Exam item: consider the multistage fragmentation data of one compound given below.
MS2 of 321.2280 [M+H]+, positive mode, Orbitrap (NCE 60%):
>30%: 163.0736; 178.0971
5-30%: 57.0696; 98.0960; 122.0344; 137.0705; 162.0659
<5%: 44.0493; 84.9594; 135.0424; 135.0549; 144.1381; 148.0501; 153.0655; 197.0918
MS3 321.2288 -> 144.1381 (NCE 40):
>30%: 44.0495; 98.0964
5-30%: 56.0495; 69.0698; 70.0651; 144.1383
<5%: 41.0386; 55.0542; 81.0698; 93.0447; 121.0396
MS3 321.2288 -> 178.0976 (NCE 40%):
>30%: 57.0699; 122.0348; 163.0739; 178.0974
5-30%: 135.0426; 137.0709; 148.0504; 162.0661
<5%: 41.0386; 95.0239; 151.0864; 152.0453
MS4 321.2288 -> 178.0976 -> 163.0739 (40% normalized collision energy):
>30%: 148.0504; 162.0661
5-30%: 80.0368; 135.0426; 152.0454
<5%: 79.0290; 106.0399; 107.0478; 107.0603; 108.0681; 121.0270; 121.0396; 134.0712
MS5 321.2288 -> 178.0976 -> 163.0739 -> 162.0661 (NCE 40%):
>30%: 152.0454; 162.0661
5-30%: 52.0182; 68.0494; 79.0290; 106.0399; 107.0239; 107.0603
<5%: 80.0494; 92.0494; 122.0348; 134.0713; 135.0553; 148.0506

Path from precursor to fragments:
C17H29N4O2+ -(C9H11N3O)-> C8H18NO+
C17H29N4O2+ -(C8H17NO)-> C9H12N3O+ -(CH3)-> C8H9N3O+ -(H)-> C8H8N3O+
Question: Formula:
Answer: C17H28N4O2
Question: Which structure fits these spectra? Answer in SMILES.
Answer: CCOCC1CCCN(C(=O)Nc2cnc(C(C)(C)C)nc2)C1
Question: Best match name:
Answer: N-(2-tert-butylpyrimidin-5-yl)-3-(ethoxymethyl)piperidine-1-carboxamide
